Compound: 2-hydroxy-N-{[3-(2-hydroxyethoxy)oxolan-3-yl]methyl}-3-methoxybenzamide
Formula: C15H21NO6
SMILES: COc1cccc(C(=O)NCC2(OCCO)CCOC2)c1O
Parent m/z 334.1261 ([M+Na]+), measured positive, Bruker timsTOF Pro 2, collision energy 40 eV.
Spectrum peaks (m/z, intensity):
strong (>30%): 173.0218 [C8H6NaO3+] 184.0950 [C7H15NNaO3+]
medium (5-30%): 122.0599 [C7H8NO+] 150.0519 102.0475 103.0550 91.0526
weak (<5%): 151.0754 93.0534 117.0545 [C5H9O3+] 334.1296 [C15H21NNaO6+] 109.0637
Ion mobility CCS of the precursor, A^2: 177.5
